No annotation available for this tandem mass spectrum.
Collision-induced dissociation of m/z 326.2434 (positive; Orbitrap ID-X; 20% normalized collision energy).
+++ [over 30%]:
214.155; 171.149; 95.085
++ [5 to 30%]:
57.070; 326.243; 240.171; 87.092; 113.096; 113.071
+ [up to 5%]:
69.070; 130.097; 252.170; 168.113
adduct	[M+H]+
formula	C17H31N3O3
groups	amide, urea, piperazine
smiles	CC1(C)CC(NC(=O)N2CCN(C(=O)C(C)(C)C)CC2)CCO1
